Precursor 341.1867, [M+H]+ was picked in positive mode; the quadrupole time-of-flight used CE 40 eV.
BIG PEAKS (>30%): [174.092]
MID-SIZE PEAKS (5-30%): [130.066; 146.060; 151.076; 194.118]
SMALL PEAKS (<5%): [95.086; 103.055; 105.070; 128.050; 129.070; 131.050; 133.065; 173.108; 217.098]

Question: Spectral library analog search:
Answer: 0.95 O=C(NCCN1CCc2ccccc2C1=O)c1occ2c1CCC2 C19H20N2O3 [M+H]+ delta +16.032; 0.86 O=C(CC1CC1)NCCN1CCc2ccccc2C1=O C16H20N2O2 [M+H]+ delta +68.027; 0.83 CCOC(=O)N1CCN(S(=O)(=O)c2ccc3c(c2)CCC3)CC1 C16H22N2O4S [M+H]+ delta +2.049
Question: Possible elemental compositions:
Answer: C20H24N2O3 (+2.1 ppm), C16H30ClFO4 (-6.6 ppm), C18H23F3N2O (+9.3 ppm); 41 CHNOPSFCl formulas within 10 ppm
Question: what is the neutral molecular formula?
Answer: C20H24N2O3
Question: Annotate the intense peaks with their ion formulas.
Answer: 194.118 C11H16NO2+; 174.092 C11H12NO+; 173.108 C11H13N2+; 151.076 C9H11O2+; 146.060 C9H8NO+; 131.050 C9H7O+; 130.066 C9H8N+
Question: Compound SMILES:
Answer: CCc1cc(C(=O)NCCN2CCc3ccccc3C2=O)oc1CC
